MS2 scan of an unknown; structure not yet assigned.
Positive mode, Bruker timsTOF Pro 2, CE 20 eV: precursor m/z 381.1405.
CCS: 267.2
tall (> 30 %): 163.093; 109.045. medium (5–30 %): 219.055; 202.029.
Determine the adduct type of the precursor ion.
[M+H]+
Calculate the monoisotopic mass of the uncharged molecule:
380.1318
Assigned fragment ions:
219.055 C6H11N4O3S+, 163.093 C11H12F+, 109.045 C7H6F+
What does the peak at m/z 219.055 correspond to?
C6H11N4O3S+
Based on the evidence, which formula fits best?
C17H21FN4O3S
Number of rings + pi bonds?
9
Which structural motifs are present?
amide, sulfonamide, benzene ring, pyrazole, aryl fluoride
Which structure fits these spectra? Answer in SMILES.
NS(=O)(=O)c1cnn(CCC(=O)NC(c2ccc(F)cc2)C2CCC2)c1
